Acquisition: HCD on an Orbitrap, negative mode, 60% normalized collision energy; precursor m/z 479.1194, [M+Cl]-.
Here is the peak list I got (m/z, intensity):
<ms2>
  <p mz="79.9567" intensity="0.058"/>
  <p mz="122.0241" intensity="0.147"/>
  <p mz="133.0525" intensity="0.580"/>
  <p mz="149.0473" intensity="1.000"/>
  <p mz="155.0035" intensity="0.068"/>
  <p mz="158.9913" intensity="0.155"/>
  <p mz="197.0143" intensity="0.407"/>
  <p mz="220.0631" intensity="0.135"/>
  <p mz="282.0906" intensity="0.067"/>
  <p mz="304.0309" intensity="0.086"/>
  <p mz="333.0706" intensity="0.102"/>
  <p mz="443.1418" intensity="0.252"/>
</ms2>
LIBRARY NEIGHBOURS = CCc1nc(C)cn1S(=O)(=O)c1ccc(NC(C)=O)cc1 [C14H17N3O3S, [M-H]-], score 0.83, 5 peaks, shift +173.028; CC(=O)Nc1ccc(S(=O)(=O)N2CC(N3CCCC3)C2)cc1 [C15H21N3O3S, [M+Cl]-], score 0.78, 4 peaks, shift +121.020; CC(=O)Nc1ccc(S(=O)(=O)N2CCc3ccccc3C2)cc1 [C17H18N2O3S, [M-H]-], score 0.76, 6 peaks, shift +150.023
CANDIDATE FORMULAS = C22H28F3O2PS (+0.1 ppm), C18H28N4O5S2 (-0.3 ppm), C15H29N2O11P (-2.0 ppm), C16H20ClF3N10 (-2.9 ppm), C22H26ClN4O2P (+4.1 ppm); 125 CHNOPSFCl formulas within 5 ppm
FORMULA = C18H28N4O5S2
FRAGMENTS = 443.1418 C18H27N4O5S2-; 79.9567 O3S-
SMILES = CC(=O)Nc1ccc(S(=O)(=O)N2CCN(S(=O)(=O)N3CCCCCC3)CC2)cc1
